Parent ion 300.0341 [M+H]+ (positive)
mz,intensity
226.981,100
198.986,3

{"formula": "C11H14BrN3O2", "rdbe": "6", "smiles": "CN(C)c1ncc(Br)cc1C(=O)N1CC(O)C1", "instrument": "Orbitrap ID-X", "collision_energy": "30% (normalized)"}
